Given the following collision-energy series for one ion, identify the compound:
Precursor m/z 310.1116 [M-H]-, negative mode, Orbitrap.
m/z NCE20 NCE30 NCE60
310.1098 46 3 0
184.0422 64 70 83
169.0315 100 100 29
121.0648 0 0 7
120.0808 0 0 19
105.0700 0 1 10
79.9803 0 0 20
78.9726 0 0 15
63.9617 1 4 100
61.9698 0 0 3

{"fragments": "184.0422 C8H10NO2S-, 105.0700 C8H9-, 79.9803 H2NO2S-, 78.9726 HNO2S-, 63.9617 O2S-", "formula": "C15H21NO4S", "smiles": "Cc1ccc(C)c(S(=O)(=O)NC2(C(=O)O)CCCCC2)c1"}
